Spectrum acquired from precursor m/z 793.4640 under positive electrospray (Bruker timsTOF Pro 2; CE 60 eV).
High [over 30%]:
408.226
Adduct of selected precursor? [2M+Na]+
Mass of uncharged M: 385.2365
What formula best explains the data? C22H31N3O3
Label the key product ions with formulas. 408.226 C22H31N3NaO3+
